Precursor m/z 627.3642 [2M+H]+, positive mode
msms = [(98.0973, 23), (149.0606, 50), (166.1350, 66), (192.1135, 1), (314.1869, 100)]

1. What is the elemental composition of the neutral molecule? C18H23N3O2
2. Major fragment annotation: 314.1869 C18H24N3O2+, 166.1350 C9H16N3+, 149.0606 C9H9O2+, 98.0973 C6H12N+
3. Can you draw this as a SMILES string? CCc1ccc(C(=O)N2CCC(Cn3cccn3)CC2)c(O)c1
4. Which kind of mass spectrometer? Bruker timsTOF Pro 2
5. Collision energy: 20/40/60 eV combined
6. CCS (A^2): 244.9
